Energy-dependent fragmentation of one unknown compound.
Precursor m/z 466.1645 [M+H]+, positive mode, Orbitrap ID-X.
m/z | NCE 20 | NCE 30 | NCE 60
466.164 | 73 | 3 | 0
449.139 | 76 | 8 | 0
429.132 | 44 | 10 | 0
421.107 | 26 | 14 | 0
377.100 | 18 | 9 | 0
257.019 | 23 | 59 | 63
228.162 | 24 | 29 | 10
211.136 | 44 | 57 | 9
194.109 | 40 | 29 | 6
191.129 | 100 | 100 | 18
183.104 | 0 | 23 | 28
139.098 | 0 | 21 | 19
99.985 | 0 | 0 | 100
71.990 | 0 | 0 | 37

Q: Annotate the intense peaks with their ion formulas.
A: 449.139 C20H20F3N6OS+, 429.132 C20H19F2N6OS+, 421.107 C18H16F3N6OS+, 377.100 C16H15F2N6OS+, 228.162 C10H19FN5+, 211.136 C10H16FN4+, 194.109 C10H13FN3+, 191.129 C10H15N4+
Q: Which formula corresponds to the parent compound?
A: C20H22F3N7OS
Q: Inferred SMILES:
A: Cn1ncc(NC(=O)c2nc(-c3c(F)cccc3F)sc2N)c1N1CCC(N)C(F)CC1
